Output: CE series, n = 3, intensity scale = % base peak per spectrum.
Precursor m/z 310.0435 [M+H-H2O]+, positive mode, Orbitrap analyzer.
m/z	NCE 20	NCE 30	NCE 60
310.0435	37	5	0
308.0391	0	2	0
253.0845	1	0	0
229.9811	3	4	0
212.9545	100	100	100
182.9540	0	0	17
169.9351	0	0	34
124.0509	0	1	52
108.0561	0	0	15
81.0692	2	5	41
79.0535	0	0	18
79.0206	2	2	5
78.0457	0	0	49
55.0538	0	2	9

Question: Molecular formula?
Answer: C14H18BrNO3
Question: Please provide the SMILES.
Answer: COc1ccc(Br)c(C(=O)NCC2(O)CCCC2)c1
